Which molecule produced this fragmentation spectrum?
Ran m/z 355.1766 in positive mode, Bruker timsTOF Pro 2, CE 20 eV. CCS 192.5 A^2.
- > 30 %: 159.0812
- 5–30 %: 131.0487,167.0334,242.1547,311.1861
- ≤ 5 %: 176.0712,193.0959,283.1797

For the [M+H]+ case the neutral comes to 355.1766 - 1.0073 = 354.1693 Da.
Entry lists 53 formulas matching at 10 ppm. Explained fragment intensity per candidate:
C19H22N4O3 +0.4 ppm, 100%
C16H23FN4O4 -2.9 ppm, 100%
C13H23N8O2P +3.3 ppm, 96%
C17H27N2O4P -4.3 ppm, 100%
Tie-break: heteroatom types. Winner C19H22N4O3 (+0.4 ppm, RDBE 11); runner-up C16H23FN4O4 needs more element kinds.
Key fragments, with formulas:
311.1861 C18H23N4O+, loss of carbon dioxide (CO2)
242.1547 C16H20NO+, loss of C3H3N3O2
167.0334 C9H3N4+, loss of C10H20O3
159.0812 C11H11O+, loss of C8H12N4O2
131.0487 C9H7O+, loss of C10H16N4O2
Candidate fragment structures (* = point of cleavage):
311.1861 *c1cn(C2CCN(C(=O)c3ccc(C4CCC4)cc3)CC2)nn1
242.1547 *C1CCN(C(=O)c2ccc(C3CCC3)cc2)CC1
159.0812 *C(=O)c1ccc(C2CCC2)cc1
Spectrum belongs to 1-[1-(4-cyclobutylbenzoyl)piperidin-4-yl]-1H-1,2,3-triazole-4-carboxylic acid (C19H22N4O3); structure given as O=C(O)c1cn(C2CCN(C(=O)c3ccc(C4CCC4)cc3)CC2)nn1.
